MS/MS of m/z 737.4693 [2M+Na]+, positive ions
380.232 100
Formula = C21H31N3O2
Instrument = Bruker timsTOF Pro 2
Collision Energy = 20/40/60 eV combined
Ccs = 274.4
